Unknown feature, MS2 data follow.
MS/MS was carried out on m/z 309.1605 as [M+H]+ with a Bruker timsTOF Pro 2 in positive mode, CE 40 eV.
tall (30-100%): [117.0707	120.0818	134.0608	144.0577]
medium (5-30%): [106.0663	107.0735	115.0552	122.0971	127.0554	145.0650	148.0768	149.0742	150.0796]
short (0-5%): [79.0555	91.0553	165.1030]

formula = C19H20N2O2
smiles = CN(C)c1cccc(C(=O)NCCc2cc3ccccc3o2)c1
